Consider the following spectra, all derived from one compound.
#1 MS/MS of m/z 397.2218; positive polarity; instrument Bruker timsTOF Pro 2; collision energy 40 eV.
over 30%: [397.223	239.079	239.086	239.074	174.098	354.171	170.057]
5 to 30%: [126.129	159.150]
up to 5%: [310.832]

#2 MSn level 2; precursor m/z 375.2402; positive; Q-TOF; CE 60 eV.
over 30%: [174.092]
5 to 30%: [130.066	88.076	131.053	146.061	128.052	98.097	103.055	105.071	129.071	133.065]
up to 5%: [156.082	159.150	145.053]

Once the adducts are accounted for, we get 374.2326 from 397.2218 as [M+Na]+; 374.2329 from 375.2402 as [M+H]+.
Give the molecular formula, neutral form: C20H30N4O3. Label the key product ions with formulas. from the [M+Na]+ precursor, 239.079 C12H12N2NaO2+; 159.150 C8H19N2O+; 126.129 C8H16N+. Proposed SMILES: CC1(C)CN(C(=O)NCCN2CCc3ccccc3C2=O)CCN1CCO.
